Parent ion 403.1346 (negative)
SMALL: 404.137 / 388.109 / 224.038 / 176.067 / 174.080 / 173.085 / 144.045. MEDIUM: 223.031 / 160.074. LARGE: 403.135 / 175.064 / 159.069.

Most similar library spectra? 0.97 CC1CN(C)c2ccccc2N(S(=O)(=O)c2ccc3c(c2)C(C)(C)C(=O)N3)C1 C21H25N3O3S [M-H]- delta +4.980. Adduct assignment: [M-H]-. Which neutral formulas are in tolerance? C11H29N6O4PS2 (-2.6 ppm), C20H24N2O5S (+3.2 ppm), C17H28ClF3O3S (+4.7 ppm); 161 CHNOPSFCl formulas within 10 ppm. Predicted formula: C20H24N2O5S. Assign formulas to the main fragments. 159.069 C10H9NO-. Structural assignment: C1(C)(C)C(=O)Nc2ccc(S(=O)(=O)N3CCOCC3c3ccc(CC)o3)cc21. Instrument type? Bruker timsTOF Pro 2. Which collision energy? 40 eV. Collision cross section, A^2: 195.3.
